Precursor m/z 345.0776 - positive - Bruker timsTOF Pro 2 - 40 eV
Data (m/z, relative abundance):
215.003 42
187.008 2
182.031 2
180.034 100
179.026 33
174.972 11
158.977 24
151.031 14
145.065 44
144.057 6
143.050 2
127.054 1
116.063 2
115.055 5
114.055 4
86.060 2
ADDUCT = [M+H]+
FORMULA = C15H18Cl2N2O3
SMILES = C1COc2c(ccc(Cl)c2Cl)C(NC(=O)CNC(=O)CC)C1
